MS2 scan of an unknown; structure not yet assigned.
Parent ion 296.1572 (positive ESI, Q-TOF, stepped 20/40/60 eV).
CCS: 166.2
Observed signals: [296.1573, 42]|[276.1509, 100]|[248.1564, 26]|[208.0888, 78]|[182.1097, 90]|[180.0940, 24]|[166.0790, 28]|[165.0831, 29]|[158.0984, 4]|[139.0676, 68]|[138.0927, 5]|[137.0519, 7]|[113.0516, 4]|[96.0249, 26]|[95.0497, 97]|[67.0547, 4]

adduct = [M+H]+
formula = C15H19F2N3O
smiles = O=C(N1CCN(c2cccc(F)n2)CC1)C1(F)CCCC1
name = 1-(1-fluorocyclopentanecarbonyl)-4-(6-fluoropyridin-2-yl)piperazine
